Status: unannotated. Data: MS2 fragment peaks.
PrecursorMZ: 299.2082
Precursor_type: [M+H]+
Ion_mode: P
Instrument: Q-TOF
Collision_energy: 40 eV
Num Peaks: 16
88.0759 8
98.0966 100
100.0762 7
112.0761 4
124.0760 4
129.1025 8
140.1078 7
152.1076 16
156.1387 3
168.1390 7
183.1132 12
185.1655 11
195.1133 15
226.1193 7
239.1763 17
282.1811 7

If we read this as [M+H]+, the neutral should be 299.2082 - 1.0073 = 298.2009 Da.
9 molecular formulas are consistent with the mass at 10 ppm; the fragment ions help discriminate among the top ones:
C14H26N4O3 +1.5 ppm, 100%
C8H27N8O2P +4.9 ppm, 85%
C12H25F3N4O +9.6 ppm, 62%
Best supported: C14H26N4O3, mass error +1.5 ppm, RDBE 4.
Breaking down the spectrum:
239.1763 C13H23N2O2+, loss of CH4N2O
195.1133 C10H15N2O2+, loss of C4H12N2O
183.1132 C9H15N2O2+, loss of C5H12N2O
152.1076 C9H14NO+, loss of C5H13N3O2
98.0966 C6H12N+, loss of C8H15N3O3
Substructure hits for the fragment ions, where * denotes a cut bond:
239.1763 *CCC(=O)N1CC(CC)C(N2CCOCC2)C1
183.1132 *C(=O)N1CC(*)C(N2CCOCC2)C1
152.1076 *CCC(=O)N1CC(*)C(CC)C1
98.0966 *C1CN(*)CC1CC
The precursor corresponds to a C14H26N4O3 species with structure CCC1CN(C(=O)CCNC(N)=O)CC1N1CCOCC1.
